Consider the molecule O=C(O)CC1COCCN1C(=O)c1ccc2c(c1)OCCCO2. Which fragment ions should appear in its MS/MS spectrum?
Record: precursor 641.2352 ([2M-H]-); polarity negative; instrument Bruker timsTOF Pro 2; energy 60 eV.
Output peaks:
| Peak m/z | I(rel) |
| ---: | ---: |
| 149.061 | 7 |
| 177.043 | 20 |
| 193.051 | 18 |
| 218.082 | 20 |
| 234.078 | 3 |
| 236.092 | 4 |
| 276.124 | 100 |
| 320.115 | 66 |
